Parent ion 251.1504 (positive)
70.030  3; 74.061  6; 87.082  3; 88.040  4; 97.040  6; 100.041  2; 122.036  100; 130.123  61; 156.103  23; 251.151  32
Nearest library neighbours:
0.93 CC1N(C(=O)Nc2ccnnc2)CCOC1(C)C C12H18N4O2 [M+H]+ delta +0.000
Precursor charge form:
[M+H]+
What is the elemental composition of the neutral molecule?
C12H18N4O2
Label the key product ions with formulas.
156.103 C8H14NO2+, 130.123 C7H16NO+, 122.036 C5H4N3O+, 97.040 C4H5N2O+, 74.061 C3H8NO+
What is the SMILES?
CC(C)C1CN(C(=O)Nc2ccnnc2)CCO1
Instrument:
Bruker timsTOF Pro 2
Which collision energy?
20 eV
Collision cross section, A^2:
165.0
